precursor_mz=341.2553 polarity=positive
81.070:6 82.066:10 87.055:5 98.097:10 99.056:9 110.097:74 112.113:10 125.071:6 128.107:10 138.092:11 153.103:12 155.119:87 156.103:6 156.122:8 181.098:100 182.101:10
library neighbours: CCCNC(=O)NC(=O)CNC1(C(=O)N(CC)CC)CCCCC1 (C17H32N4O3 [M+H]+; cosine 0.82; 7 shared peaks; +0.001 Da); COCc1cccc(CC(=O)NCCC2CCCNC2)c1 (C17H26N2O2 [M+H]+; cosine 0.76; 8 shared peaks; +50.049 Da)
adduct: [M+H]+
neutral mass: 340.2474
candidate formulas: C17H32N4O3 (+1.7 ppm), C17H32F4N2 (-6.3 ppm), C17H35ClF2N2 (+6.9 ppm); 13 CHNOPSFCl formulas within 10 ppm
formula: C17H32N4O3
fragments: 181.098 C9H13N2O2+; 155.119 C8H15N2O+; 110.097 C7H12N+
smiles: C1CN(CC(=O)NC(=O)NCC)CCC1CN1CC(C)OC(C)C1
instrument: Bruker timsTOF Pro 2
collision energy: 60 eV
ccs: 185.2
